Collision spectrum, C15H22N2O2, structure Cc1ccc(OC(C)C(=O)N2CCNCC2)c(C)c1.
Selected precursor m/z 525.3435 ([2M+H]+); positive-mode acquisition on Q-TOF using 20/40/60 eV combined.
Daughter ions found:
strong (>30%): 263.1754
medium (5-30%): 149.0979 [C10H13O+] 142.1127 [C7H14N2O+] 113.1079 [C6H13N2+] 87.0927 [C4H11N2+] 85.0769 [C4H9N2+]
weak (<5%): 177.0899 86.0826 71.0622 [C3H7N2+] 69.0580 [C4H7N+]
Ion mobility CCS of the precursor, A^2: 229.8
